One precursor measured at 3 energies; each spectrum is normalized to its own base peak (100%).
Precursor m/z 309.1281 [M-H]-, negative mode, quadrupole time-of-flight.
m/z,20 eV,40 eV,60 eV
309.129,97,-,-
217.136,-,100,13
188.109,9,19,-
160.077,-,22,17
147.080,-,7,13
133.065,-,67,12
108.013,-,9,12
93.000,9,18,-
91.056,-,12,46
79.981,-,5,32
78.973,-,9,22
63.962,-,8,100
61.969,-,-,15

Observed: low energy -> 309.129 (C15H21N2O3S-) base peak; high energy -> 63.962 (O2S-) base peak.
- Fragmentation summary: 217.136 C13H17N2O-, 188.109 C12H14NO-, 160.077 C10H10NO-, 147.080 C10H11O-, 133.065 C9H9O-, 108.013 C2H6NO2S-, 93.000 C2H5O2S-, 91.056 C7H7-
- Identify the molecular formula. C15H22N2O3S
- Suggested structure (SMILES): CCS(=O)(=O)N1CCC(NC(=O)c2cccc(C)c2)CC1
